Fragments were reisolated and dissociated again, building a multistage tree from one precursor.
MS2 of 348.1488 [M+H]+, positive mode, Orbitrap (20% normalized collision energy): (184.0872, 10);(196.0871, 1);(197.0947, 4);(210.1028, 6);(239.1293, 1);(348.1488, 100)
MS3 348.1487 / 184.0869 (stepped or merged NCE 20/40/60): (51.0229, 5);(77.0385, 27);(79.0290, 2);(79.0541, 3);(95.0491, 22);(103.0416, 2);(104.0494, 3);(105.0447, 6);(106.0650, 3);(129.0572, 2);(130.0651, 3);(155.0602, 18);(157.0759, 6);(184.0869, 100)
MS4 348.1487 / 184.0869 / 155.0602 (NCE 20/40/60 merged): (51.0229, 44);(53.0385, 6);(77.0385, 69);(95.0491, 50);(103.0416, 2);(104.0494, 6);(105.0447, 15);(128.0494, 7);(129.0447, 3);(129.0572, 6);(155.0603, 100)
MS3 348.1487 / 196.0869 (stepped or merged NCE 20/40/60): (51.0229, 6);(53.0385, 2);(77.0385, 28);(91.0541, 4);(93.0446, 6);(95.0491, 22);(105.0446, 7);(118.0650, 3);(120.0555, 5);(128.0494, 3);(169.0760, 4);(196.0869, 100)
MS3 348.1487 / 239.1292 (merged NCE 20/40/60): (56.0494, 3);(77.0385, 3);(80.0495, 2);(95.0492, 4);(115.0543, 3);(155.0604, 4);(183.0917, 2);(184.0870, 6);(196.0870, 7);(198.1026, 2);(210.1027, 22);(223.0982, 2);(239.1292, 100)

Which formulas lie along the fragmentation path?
C16H22N5O2S+, minus C5H12N2O2S gives C11H10N3+, minus CH3N gives C10H7N2+
C16H22N5O2S+, minus C4H12N2O2S gives C12H10N3+
C16H22N5O2S+, minus C2H7NO2S gives C14H15N4+
Deduce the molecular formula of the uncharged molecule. C16H21N5O2S
Best-matching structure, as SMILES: CN(C)S(=O)(=O)N(C)C1CN(c2ccc(-c3ccccc3)nn2)C1
